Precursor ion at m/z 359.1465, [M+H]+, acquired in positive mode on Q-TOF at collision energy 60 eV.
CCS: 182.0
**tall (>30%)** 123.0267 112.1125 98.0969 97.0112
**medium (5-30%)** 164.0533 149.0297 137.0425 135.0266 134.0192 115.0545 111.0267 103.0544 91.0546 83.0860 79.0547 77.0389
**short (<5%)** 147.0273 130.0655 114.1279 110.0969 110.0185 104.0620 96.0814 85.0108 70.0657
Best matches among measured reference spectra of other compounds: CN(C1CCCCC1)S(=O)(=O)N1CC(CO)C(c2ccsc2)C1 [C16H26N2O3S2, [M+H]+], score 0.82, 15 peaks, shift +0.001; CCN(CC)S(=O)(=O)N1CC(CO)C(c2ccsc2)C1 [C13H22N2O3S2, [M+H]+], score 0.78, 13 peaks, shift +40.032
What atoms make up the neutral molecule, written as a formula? C16H26N2O3S2
Precursor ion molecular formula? C16H27N2O3S2+
Product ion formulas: 123.0267 C7H7S+; 112.1125 C7H14N+; 98.0969 C6H12N+; 97.0112 C5H5S+; 79.0547 C6H7+
Substructures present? alcohol, sulfonamide, piperidine, pyrrolidine, thiophene
Putative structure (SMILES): O=S(=O)(N1CC(C)CC(C)C1)N1CC(CO)C(c2ccsc2)C1
